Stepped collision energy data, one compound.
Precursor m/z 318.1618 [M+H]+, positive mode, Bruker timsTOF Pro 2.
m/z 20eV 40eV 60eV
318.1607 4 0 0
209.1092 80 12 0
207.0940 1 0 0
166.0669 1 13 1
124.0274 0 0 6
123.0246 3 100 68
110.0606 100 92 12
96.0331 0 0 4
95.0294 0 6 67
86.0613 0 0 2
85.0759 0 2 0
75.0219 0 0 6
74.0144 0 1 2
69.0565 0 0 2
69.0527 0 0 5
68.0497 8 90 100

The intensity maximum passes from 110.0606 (C6H8NO+) at low energy to 68.0497 (C4H6N+) at high energy.
fragments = 209.1092 C11H14FN2O+, 166.0669 C9H9FNO+, 123.0246 C7H4FO+, 110.0606 C6H8NO+, 95.0294 C6H4F+, 68.0497 C4H6N+
formula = C17H20FN3O2
smiles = Cc1noc(C)c1CN1CCN(C(=O)c2cccc(F)c2)CC1
